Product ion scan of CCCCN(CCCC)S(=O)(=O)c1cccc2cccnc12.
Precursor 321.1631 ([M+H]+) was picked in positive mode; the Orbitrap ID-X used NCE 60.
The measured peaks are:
strong (>30%): 128.0490 146.0595 141.0476 44.0493 86.0960 143.0268
medium (5-30%): 73.0102 125.0163 141.0112 160.0211 57.0696 192.0110
